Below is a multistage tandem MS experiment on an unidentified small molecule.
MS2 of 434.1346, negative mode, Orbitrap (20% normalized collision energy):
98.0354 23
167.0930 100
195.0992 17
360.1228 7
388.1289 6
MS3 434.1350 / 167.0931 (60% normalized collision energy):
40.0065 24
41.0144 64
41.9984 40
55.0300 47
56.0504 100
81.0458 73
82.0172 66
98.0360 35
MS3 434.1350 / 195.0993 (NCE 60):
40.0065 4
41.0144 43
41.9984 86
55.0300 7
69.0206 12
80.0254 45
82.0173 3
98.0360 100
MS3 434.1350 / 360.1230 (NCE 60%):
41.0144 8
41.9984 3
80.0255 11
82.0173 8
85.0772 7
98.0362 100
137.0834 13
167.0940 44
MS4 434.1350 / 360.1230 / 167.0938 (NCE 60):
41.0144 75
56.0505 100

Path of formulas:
C18H21ClN7O4-, minus C11H10ClN3O3 gives C7H11N4O-
C18H21ClN7O4-, minus C11H10ClNO3 gives C7H11N6O-
- Adduct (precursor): [M+HCOO]-
- Best-fit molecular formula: C17H20ClN7O2
- Connectivity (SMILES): O=C(Cn1cnnn1)N1CCN(C(=O)NC2CCc3c(Cl)cccc32)CC1
